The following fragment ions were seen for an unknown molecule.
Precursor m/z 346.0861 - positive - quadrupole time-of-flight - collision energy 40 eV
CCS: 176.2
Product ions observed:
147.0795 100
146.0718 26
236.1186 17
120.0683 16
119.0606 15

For [M+H]+ the neutral molecule weighs 346.0861 - 1.0073 = 345.0788.
Elemental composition C16H15N3O4S (+1.4 ppm, RDBE 11), picked from 90 formulas within 10 ppm.
MS2 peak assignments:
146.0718 C8H8N3+, loss of C8H8O4S
119.0606 C7H7N2+, loss of C9H9NO4S
Structural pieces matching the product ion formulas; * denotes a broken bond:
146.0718 *Nc1cc(C)c2cn[nH]c2c1
119.0606 *c1cc(*)c2cn[nH]c2c1
Record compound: 2-{4-[(4-methyl-1H-indazol-6-yl)sulfamoyl]phenyl}acetic acid [C16H15N3O4S] Cc1cc(NS(=O)(=O)c2ccc(CC(=O)O)cc2)cc2[nH]ncc12
Be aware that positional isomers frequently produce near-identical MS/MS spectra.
